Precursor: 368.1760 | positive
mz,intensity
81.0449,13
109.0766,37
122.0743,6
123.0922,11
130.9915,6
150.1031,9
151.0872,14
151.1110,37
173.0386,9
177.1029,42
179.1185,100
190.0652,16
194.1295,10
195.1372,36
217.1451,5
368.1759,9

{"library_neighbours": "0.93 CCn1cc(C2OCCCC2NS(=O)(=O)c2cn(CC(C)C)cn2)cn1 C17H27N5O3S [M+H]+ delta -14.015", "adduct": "[M+H]+", "formula": "C16H25N5O3S", "fragments": "179.1185 C10H15N2O+; 177.1029 C10H13N2O+; 151.0872 C8H11N2O+; 109.0766 C6H9N2+; 81.0449 C4H5N2+", "name": "N-[(2R,3S)-2-(1-ethyl-1H-pyrazol-4-yl)oxan-3-yl]-1-(propan-2-yl)-1H-imidazole-4-sulfonamide", "smiles": "CCn1cc(C2OCCCC2NS(=O)(=O)c2cn(C(C)C)cn2)cn1", "instrument": "Bruker timsTOF Pro 2", "collision_energy": "20/40/60 eV combined", "ccs": "188.0"}
